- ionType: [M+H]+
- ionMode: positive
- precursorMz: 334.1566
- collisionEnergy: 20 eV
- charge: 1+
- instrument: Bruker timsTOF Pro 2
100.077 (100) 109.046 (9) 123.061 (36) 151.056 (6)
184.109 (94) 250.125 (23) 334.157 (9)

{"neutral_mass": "333.1489", "formula": "C17H20FN3O3", "fragments": "250.125 C14H17FNO2+; 151.056 C9H8FO+; 123.061 C8H8F+; 109.046 C7H6F+; 100.077 C5H10NO+", "smiles": "c1(F)ccc(CCC(=O)N2CCOC(C)C2c2nc(C)no2)cc1"}
